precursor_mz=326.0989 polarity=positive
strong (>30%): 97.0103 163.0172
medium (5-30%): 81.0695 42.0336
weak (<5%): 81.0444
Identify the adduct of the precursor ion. [M+H]+. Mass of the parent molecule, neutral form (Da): 325.0919. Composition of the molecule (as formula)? C14H19N3O2S2. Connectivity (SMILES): Cn1cnc(S(=O)(=O)NCC2(c3cccs3)CCCC2)c1. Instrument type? Orbitrap ID-X. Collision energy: NCE 60.
